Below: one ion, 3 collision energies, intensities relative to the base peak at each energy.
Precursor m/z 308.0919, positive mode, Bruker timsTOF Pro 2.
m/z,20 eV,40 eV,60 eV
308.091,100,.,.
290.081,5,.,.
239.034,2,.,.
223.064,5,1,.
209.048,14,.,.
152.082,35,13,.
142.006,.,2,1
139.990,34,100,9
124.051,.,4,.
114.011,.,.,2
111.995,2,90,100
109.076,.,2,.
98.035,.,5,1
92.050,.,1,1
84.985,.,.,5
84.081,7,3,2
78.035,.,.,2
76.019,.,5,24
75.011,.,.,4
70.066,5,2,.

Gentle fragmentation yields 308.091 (C13H15ClN5O2+) as the main ion, while stronger fragmentation makes 111.995 (C5H3ClN+) the main ion.
Precursor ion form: [M+H]+. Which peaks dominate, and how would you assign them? 209.048 C10H10ClN2O+, 152.082 C7H10N3O+, 139.990 C6H3ClNO+, 111.995 C5H3ClN+, 76.019 C5H2N+. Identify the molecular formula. C13H14ClN5O2. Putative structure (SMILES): O=C(c1cncc(Cl)c1)N1CCCCC1c1nc(=O)[nH][nH]1.
